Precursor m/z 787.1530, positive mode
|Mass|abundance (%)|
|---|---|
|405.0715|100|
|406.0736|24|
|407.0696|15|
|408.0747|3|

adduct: [2M+Na]+
formula: C17H19FN2O3S2
precursor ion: C34H38F2N4NaO6S4+
instrument: Bruker timsTOF Pro 2
collision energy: stepped 20/40/60 eV
ccs: 261.9
